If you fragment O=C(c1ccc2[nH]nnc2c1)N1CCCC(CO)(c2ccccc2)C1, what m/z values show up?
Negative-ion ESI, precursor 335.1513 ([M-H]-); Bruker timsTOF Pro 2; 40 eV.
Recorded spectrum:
90.0356 (7), 118.0414 (20, C6H4N3-), 131.0870 (14, C10H11-), 145.0413 (10), 161.0463 (9, C7H5N4O-), 173.0469 (100, C8H5N4O-), 187.0621 (9, C9H7N4O-), 303.1256 (9, C18H15N4O-), 305.1418 (36, C18H17N4O-), 335.1521 (5, C19H19N4O2-)
CCS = 187.5
